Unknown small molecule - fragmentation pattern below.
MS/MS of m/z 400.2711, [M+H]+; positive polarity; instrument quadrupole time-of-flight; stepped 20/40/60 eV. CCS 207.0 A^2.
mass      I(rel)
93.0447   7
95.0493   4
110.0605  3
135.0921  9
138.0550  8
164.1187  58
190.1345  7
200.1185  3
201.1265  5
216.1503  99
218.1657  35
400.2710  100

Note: [M+H]+ assumed; M = 400.2711 - 1.0073 = 399.2638 Da.
31 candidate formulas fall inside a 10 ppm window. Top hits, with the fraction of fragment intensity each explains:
C22H33N5O2 +1.0 ppm, 100%
C19H34FN5O3 -1.9 ppm, 97%
C27H33N3 -9.1 ppm, 95%
C22H33N5O2 explains the most fragment signal, so it is taken as the formula (+1.0 ppm, 9 rings plus double bonds).
Product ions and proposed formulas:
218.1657 C13H20N3+, loss of C9H14N2O2
216.1503 C13H18N3+, loss of C9H16N2O2
190.1345 C11H16N3+, loss of C11H18N2O2
164.1187 C9H14N3+, loss of C13H20N2O2
138.0550 C7H8NO2+, loss of C15H26N4
135.0921 C8H11N2+, loss of C14H23N3O2
93.0447 C5H5N2+, loss of C17H29N3O2
Portions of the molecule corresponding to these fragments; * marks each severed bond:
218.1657 *C1CCN(c2cc(C)nc(C(C)C)n2)CC1
216.1503 *C1CCN(c2cc(C)nc(C(C)C)n2)CC1
138.0550 *C(=O)c1oc(CN)cc1C
135.0921 *c1cc(C)nc(C(C)C)n1
Conclusion: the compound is Cc1cc(N2CCC(N(CC)C(=O)c3oc(CN)cc3C)CC2)nc(C(C)C)n1, formula C22H33N5O2.
